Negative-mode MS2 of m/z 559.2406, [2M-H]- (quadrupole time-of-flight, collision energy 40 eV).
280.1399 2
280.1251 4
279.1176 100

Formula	C14H20N2O2S
